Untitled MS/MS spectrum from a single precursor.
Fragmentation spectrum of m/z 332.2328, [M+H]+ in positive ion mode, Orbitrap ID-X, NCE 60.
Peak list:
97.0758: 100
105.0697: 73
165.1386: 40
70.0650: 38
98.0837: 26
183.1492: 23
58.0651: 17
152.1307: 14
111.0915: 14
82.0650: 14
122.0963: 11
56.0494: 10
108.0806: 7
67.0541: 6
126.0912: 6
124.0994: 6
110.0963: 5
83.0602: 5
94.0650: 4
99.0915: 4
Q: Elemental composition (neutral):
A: C19H29N3O2
Q: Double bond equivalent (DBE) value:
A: 7
Q: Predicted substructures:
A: amide; alcohol; tertiary amine; benzene ring; piperazine
Q: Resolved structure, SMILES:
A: Cc1ccc(CNC(=O)CN2CCN(CC(O)C3CC3)CC2)cc1
